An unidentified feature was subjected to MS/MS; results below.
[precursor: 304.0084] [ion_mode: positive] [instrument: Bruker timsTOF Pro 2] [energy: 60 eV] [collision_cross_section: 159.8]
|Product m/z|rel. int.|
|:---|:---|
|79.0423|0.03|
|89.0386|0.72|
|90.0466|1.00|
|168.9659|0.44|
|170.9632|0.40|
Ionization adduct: [M+H]+. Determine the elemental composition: C13H10BrN3O. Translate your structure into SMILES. Brc1cccc(COc2nnc3ccccn23)c1.
